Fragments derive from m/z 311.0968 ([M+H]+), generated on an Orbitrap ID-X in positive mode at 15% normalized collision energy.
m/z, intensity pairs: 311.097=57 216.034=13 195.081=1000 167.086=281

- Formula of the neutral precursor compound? C16H14N4OS
- Give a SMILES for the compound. Cn1nnnc1SC(C(=O)c1ccccc1)c1ccccc1
